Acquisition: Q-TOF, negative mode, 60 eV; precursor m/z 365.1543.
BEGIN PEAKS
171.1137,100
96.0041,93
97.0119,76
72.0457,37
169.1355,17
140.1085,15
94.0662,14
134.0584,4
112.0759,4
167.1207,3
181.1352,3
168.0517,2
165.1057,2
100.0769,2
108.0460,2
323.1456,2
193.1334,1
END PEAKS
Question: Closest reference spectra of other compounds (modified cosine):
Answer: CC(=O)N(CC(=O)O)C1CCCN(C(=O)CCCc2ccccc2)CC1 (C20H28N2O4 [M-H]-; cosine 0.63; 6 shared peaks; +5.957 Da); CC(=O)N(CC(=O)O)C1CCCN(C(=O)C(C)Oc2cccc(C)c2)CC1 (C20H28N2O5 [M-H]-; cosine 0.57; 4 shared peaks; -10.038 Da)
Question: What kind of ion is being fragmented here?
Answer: [M-H]-
Question: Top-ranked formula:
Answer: C18H26N2O4S
Question: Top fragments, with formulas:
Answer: 171.1137 C8H15N2O2-, 169.1355 C9H17N2O-, 140.1085 C8H14NO-, 112.0759 C6H10NO-, 97.0119 C5H5S-, 96.0041 C5H4S-, 94.0662 C6H8N-, 72.0457 C3H6NO-
Question: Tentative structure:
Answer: CC(=O)N(CC(=O)O)C1CCCN(C(=O)CCCc2cccs2)CC1
